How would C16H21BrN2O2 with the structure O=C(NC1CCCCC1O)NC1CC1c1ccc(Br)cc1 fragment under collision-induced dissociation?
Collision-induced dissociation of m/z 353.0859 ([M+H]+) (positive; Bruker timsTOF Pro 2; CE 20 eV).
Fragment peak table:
81.0700 4
98.0966 35
116.1076 76
168.9655 7
194.9815 2
212.0076 100
335.0780 3
337.0736 4
353.0862 20
Ion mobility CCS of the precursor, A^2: 176.1
